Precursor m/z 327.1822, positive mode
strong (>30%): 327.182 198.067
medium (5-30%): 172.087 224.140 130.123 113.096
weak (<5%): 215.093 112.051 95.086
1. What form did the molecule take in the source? [M+H]+
2. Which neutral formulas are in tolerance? C18H22N4O2 (+2.0 ppm), C13H23ClN8 (+4.6 ppm), C15H32ClO3P (-8.7 ppm); 33 CHNOPSFCl formulas within 10 ppm
3. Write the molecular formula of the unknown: C18H22N4O2
4. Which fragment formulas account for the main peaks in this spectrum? 215.093 C11H11N4O+, 198.067 C11H8N3O+, 172.087 C10H10N3+, 130.123 C7H16NO+, 113.096 C7H13O+
5. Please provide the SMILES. CC(NC(=O)Nc1cnc(-c2ccccc2)nc1)C1CCOCC1
6. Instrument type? Bruker timsTOF Pro 2
7. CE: 20 eV
8. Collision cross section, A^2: 189.0
